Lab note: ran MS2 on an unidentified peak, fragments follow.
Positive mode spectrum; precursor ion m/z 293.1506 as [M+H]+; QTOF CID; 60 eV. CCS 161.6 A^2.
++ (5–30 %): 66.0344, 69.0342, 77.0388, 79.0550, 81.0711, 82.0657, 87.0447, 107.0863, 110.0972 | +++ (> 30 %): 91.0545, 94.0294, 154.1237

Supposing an [M+H]+ ion, M works out to 293.1506 - 1.0073 = 292.1433 Da.
Considering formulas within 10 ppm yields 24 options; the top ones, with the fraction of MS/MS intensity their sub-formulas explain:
C8H20N8O2S +1.1 ppm, 100%
C15H20N2O4 +3.5 ppm, 100%
C13H17FN6O -5.0 ppm, 100%
Tied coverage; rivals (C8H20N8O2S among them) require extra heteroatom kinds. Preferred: C15H20N2O4, +3.5 ppm, RDBE 7.
Annotated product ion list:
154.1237 C9H16NO+, loss of C6H5NO3
110.0972 C7H12N+, loss of C8H9NO4
94.0294 C5H4NO+, loss of C10H17NO3
91.0545 C7H7+, loss of C8H14N2O4
87.0447 C4H7O2+, loss of C11H14N2O2
82.0657 C5H8N+, loss of C10H13NO4
79.0550 C6H7+, loss of C9H14N2O4
77.0388 C6H5+, loss of C9H16N2O4
69.0342 C4H5O+, loss of C11H16N2O3
Annotated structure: (2R,5S)-5-[1-(1H-pyrrole-2-carbonyl)piperidin-4-yl]oxolane-2-carboxylic acid (C15H20N2O4), O=C(O)C1CCC(C2CCN(C(=O)c3ccc[nH]3)CC2)O1
